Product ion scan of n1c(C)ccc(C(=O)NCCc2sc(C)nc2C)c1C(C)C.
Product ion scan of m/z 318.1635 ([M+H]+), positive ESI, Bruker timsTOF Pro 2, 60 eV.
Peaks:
Moderate [5-30%]	92.0500 [C6H6N+] / 93.0579 [C6H7N+] / 99.0265 / 106.0657 / 126.0376 [C6H8NS+] / 127.0439 [C6H9NS+] / 132.0814 [C9H10N+] / 134.0973 [C9H12N+] / 140.0527 [C7H10NS+] / 144.0817 [C10H10N+] / 148.0758 [C9H10NO+] / 149.0704 [C8H9N2O+] / 162.0917 [C10H12NO+] / 163.0877 [C9H11N2O+]
Major [>30%]	107.0733 / 120.0813 [C8H10N+]
